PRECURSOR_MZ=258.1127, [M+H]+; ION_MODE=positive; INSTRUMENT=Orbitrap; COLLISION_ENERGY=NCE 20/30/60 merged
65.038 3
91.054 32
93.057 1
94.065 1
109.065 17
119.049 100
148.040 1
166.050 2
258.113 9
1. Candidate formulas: C6H17FN5O3P (+0.5 ppm), C15H15NO3 (+0.9 ppm), C13H17F2NS (+1.7 ppm), C8H15N7OS (-1.8 ppm), C9H16N5O2P (+4.9 ppm); 12 CHNOPSFCl formulas within 5 ppm
2. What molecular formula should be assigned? C15H15NO3
3. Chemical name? tolmetin
4. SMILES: Cc1ccc(C(=O)c2ccc(CC(=O)O)n2C)cc1
